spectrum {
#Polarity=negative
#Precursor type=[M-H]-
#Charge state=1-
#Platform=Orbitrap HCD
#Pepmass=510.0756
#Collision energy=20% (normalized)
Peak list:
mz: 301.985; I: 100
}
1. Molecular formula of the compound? C24H21ClF3NO4S
2. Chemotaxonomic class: Sulfanilides
3. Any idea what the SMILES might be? CC(c1ccc(F)cc1CCCC(=O)O)N(c1cc(F)ccc1F)S(=O)(=O)c1ccc(Cl)cc1
